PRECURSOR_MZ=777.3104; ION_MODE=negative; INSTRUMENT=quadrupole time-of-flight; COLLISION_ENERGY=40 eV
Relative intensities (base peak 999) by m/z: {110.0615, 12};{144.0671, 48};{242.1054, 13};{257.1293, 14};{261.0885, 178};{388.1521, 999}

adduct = [2M-H]-
formula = C19H23N3O6
smiles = CCOc1ccc(-c2noc(CCC(=O)N3CCOC(CC(=O)O)C3)n2)cc1
